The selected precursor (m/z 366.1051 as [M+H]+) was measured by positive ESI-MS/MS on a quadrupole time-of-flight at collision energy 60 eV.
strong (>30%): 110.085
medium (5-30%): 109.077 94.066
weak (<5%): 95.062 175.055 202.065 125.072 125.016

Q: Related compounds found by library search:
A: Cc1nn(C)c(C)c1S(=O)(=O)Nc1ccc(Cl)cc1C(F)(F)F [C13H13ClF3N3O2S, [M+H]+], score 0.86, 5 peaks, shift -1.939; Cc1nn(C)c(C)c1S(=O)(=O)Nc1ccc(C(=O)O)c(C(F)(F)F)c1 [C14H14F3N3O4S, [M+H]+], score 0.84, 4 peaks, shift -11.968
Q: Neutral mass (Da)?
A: 365.0965
Q: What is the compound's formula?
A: C17H20ClN3O2S
Q: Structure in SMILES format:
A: c1cccc(Cl)c1C1=CCN(S(=O)(=O)c2c(C)nn(C)c2C)CC1
